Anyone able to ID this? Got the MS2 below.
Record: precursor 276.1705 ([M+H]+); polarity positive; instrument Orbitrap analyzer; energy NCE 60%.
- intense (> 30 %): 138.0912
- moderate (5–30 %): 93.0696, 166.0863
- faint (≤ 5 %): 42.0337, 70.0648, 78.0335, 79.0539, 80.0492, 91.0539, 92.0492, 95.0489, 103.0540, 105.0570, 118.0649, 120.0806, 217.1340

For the [M+H]+ case the neutral comes to 276.1705 - 1.0073 = 275.1632 Da.
Mass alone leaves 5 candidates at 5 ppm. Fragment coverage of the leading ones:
C15H21N3O2 -0.6 ppm, 100%
C8H21N9S -3.0 ppm, 30%
C12H22FN3O3 -4.7 ppm, 84%
C15H21N3O2 explains the most fragment signal, so it is taken as the formula (-0.6 ppm, 7 rings plus double bonds).
Fragment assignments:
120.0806 C8H10N+, loss of C7H12N2O2
91.0539 C7H7+, loss of C8H15N3O2
Explained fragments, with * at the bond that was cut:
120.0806 *c1ccc(C(C)C)cn1
Record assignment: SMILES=N(C)C(=O)C1CCCN1C(=O)c1ccc(C(C)C)cn1; formula=C15H21N3O2
